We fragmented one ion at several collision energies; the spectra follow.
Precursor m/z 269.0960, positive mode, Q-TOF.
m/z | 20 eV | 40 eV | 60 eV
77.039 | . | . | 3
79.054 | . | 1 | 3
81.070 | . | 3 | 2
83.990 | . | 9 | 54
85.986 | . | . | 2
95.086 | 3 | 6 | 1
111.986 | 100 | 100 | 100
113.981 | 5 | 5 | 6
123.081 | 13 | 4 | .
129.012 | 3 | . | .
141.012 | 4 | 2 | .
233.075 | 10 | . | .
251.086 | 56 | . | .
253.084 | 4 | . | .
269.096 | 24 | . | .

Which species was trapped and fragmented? [M+H]+. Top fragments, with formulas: 251.086 C12H15N2O2S+; 123.081 C8H11O+; 111.986 C4H2NOS+; 83.990 C3H2NS+. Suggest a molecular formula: C12H16N2O3S. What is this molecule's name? 3-[1-(1,3-thiazole-4-carbonyl)piperidin-2-yl]propanoic acid. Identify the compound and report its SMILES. O=C(O)CCC1CCCCN1C(=O)c1cscn1.
